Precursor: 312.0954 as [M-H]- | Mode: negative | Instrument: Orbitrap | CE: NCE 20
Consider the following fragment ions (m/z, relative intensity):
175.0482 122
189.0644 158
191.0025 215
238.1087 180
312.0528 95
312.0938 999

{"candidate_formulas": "C14H20ClN3OS (+3.6 ppm), C14H14F3N3O2 (-3.6 ppm), C20H12FN3 (+3.7 ppm), C13H20N3O2PS (+4.1 ppm); 23 CHNOPSFCl formulas within 5 ppm", "formula": "C14H14F3N3O2", "fragments": "189.0644 C8H8F3N2-, 175.0482 C7H6F3N2-", "smiles": "N(Cc1ccco1)C(=O)Cn1nc(C(F)(F)F)cc1C1CC1", "name": "2-[5-cyclopropyl-3-(trifluoromethyl)-1H-pyrazol-1-yl]-N-(2-furylmethyl)acetamide"}
